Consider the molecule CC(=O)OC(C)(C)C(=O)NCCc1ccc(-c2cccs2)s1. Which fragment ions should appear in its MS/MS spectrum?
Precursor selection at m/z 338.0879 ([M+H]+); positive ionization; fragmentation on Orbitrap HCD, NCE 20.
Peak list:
low, ≤ 5 %: 210.0404 [C10H12NS2+], 129.0542 [C6H9O3+]
mid, 5–30 %: 296.0775 [C14H18NO2S2+], 233.0453, 221.0453, 208.0248 [C10H10NS2+], 207.0295, 193.0137 [C10H9S2+], 86.0596 [C4H8NO+], 59.0488 [C3H7O+]
high, > 30 %: 278.0669 [C14H16NOS2+], 250.0718 [C13H16NS2+]
